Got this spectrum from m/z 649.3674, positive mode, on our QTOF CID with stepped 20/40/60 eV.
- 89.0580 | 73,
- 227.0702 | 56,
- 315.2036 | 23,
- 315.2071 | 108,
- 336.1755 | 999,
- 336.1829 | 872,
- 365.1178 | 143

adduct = [2M+Na]+
formula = C17H23N5O
